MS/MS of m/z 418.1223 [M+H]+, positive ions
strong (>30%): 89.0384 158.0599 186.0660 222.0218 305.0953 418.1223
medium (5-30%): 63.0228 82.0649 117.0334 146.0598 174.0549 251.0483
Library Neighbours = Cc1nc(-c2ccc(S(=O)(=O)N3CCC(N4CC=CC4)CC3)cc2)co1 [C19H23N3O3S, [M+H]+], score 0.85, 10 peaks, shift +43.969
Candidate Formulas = C20H20FN3O4S (-2.0 ppm), C14H25ClFN3O6S (+3.3 ppm), C10H15F4N9O5 (+4.3 ppm), C11H20F5N3O8 (-4.9 ppm); 100 CHNOPSFCl formulas within 5 ppm
Formula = C20H20FN3O4S
Fragments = 305.0953 C15H17N2O3S+, 251.0483 C11H11N2O3S+, 222.0218 C10H8NO3S+, 158.0599 C10H8NO+, 146.0598 C9H8NO+, 117.0334 C8H5O+, 82.0649 C5H8N+, 63.0228 C5H3+
Groups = sulfonamide, benzene ring, pyridine, pyrrolidine, aryl fluoride
Smiles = Cc1nc(-c2ccc(S(=O)(=O)N3CCC(COc4ccc(F)cn4)C3)cc2)co1
Instrument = Orbitrap ID-X, MSn scans merged into one pseudo-MS2
Collision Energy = merged NCE 20/30/40/60
